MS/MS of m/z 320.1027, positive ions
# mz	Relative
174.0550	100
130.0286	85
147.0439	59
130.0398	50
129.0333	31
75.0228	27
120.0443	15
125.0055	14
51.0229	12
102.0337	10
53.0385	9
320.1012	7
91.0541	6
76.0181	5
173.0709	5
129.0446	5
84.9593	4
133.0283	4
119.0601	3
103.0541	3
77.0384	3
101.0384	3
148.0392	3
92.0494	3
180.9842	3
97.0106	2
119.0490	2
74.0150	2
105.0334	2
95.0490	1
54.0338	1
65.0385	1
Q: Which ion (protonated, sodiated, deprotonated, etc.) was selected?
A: [M+H]+
Q: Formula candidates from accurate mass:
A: C18H13N3O3 (-0.8 ppm), C12H19Cl2N5O (-3.9 ppm), C12H24Cl2FNOS (+4.6 ppm); 31 CHNOPSFCl formulas within 5 ppm
Q: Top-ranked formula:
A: C18H13N3O3
Q: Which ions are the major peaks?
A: 174.0550 C10H8NO2+, 130.0286 C8H4NO+, 129.0333 C9H5O+
Q: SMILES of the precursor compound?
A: CC(C(=O)Nc1ccccc1C#N)N1C(=O)c2ccccc2C1=O
Q: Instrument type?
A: Orbitrap ID-X, MSn scans merged into one pseudo-MS2
Q: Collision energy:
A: NCE 20/30/40/60 merged
